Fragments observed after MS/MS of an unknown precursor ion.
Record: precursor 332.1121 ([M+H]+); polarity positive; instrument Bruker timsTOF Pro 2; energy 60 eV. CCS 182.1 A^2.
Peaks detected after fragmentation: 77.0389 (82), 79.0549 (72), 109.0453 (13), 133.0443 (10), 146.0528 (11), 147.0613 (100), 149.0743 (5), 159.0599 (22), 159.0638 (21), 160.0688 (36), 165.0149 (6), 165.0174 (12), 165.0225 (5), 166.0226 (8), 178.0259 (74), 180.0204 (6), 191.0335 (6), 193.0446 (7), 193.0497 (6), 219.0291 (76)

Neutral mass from [M+H]+: 332.1121 - 1.0073 = 331.1048 Da.
Formula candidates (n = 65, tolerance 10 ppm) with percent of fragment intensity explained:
C10H20ClF2N5OS +0.9 ppm, 95%
C16H12F3N5 +1.0 ppm, 94%
C18H18FNO2S +1.8 ppm, 100%
C10H17N7O4S -4.4 ppm, 96%
C10H14F5N5O2 -5.9 ppm, 96%
Checked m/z 109.0453 again - fits C7H6F+ under C18H18FNO2S, nothing fits under C10H17N7O4S.
Since C18H18FNO2S explains more fragment intensity than any rival, it was chosen (+1.8 ppm, RDBE 10).
Breaking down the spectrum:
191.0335 C11H8FS+, loss of C7H11NO2
109.0453 C7H6F+, loss of C11H13NO2S; fluorobenzyl
77.0389 C6H5+, loss of C12H14FNO2S; phenyl
Observed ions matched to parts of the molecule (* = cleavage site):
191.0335 *c1cc(-c2ccc(F)cc2)c(C)s1
77.0389 *c1ccc(*)cc1
In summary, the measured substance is Cc1sc(C(=O)NC2C=CC(CO)C2)cc1-c1ccc(F)cc1, of composition C18H18FNO2S.
